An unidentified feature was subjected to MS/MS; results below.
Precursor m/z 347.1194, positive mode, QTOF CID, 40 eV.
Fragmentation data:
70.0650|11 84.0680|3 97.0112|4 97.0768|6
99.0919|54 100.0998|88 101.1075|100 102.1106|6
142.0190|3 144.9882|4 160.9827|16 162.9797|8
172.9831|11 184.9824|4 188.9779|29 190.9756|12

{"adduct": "[M+H]+", "formula": "C15H23ClN2O3S", "smiles": "O=S(=O)(c1cc(Cl)c(C)cc1OCCC)N1CCN(C)CC1", "name": "1-(5-chloro-4-methyl-2-propoxybenzenesulfonyl)-4-methylpiperazine"}
